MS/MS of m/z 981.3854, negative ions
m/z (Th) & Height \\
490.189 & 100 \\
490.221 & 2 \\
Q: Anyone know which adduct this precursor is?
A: [2M-H]-
Q: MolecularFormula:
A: C29H25N5O3
Q: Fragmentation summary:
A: 490.189 C29H24N5O3-
Q: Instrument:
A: Bruker timsTOF Pro 2
Q: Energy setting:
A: 40 eV
Q: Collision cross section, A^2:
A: 285.8
